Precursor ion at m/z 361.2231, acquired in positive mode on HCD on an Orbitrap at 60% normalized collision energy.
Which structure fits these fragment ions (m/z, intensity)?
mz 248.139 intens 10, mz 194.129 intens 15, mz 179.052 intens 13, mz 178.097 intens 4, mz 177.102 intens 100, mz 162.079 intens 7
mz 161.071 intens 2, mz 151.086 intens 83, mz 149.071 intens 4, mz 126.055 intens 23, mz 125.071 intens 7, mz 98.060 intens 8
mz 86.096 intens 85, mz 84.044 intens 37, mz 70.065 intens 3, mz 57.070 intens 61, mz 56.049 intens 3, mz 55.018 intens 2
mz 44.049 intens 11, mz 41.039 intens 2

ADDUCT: [M+H]+
FORMULA: C19H28N4O3
SMILES: c1(OC)ccnc(N2CCN(C(=O)C3CC(=O)N(CC(C)C)C3)CC2)c1
